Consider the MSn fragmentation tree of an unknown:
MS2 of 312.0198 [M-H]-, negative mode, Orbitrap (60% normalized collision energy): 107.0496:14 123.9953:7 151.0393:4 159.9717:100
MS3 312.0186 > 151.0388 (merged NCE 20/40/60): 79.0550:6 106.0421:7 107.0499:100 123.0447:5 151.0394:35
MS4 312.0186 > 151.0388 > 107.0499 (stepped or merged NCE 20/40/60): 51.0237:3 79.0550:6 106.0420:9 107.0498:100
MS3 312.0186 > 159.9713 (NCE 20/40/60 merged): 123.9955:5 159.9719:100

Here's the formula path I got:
C14H12Cl2NO3- -(C5H11ClNO2)-> C9HClO-
FORMULA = C14H13Cl2NO3
SMILES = O=C(O)C1CC=CCC1C(=O)Nc1cc(Cl)ccc1Cl
